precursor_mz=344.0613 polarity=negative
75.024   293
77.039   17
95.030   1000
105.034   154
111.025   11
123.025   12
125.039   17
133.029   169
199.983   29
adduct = [M-H]-
candidate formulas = C10H12F5N5OS (+0.9 ppm), C14H16FNO6S (+1.0 ppm), C16H18Cl2FNO2 (-3.7 ppm), C11H15ClF3N3O4 (-5.0 ppm), C14H13F2NO7 (+7.4 ppm); 92 CHNOPSFCl formulas within 10 ppm
formula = C14H16FNO6S
precursor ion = C14H15FNO6S-
fragments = 133.029 C8H5O2-, 105.034 C7H5O-, 95.030 C6H4F-, 75.024 C6H3-
smiles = c1(S(=O)(=O)N2CCCC2(C)C(=O)O)cccc(F)c1C(=O)OC
instrument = Bruker timsTOF Pro 2
collision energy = 60 eV
ccs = 172.1
